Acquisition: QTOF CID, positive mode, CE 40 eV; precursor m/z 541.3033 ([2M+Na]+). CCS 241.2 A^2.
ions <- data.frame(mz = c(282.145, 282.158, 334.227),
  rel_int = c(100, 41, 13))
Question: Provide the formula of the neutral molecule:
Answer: C16H21NO2
Question: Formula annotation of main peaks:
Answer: 282.145 C16H21NNaO2+
